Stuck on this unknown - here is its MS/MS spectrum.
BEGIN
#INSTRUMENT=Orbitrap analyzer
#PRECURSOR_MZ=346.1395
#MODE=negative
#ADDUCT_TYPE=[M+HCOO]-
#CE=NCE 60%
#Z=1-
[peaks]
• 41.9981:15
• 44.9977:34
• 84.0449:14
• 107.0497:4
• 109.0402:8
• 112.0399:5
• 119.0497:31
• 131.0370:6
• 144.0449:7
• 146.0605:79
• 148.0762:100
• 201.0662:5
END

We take [M+HCOO]-, so the intact neutral weighs 346.1395 - 44.9982 = 301.1413 Da.
Elemental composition C16H19N3O3 (-4.5 ppm, RDBE 9), picked from 15 formulas within 5 ppm.
Peak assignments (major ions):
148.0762 C9H10NO-, loss of C8H10N2O4
146.0605 C9H8NO-, loss of C8H12N2O4
119.0497 C8H7O-, loss of C9H13N3O4
84.0449 C4H6NO-, loss of C13H14N2O4
41.9981 CNO-, loss of C16H20N2O4; cyanate
Q: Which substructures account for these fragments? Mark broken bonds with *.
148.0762 *N1CCc2ccc(O)cc2C1
146.0605 *N1CCc2ccc(O)cc2C1
Everything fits CCc1onc(C)c1NC(=O)N1CCc2ccc(O)cc2C1, a C16H19N3O3 molecule.
